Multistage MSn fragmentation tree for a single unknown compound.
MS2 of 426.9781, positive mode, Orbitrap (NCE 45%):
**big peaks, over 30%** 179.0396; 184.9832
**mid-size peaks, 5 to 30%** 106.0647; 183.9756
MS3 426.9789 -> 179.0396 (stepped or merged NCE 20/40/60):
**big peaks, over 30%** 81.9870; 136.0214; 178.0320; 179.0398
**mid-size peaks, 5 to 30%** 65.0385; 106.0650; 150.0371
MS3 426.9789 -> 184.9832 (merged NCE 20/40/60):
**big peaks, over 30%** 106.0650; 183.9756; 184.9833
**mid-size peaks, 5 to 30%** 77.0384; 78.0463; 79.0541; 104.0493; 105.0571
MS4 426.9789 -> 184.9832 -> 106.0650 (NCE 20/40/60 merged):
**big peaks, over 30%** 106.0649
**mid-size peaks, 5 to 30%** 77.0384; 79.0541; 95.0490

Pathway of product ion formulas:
C16H16BrN2O3S2+ -(C7H7BrNO2S)-> C9H9NOS+
C16H16BrN2O3S2+ -(C10H11BrO2)-> C6H5N2OS2+
Q: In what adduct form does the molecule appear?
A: [M+H]+
Q: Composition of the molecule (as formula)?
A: C16H15BrN2O3S2
Q: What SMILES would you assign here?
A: CCc1cc(-c2csc(S(=O)(=O)Nc3ccc(C)cc3Br)c2)on1
